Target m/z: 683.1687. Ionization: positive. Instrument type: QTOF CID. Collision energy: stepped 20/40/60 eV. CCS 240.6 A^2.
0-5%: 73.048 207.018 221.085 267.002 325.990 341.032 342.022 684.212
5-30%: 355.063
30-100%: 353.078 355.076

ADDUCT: [2M+Na]+
FORMULA: C16H15ClN4O2
SMILES: COc1ccc(Cl)cc1C(=O)NC(C)c1nnc2ccccn12
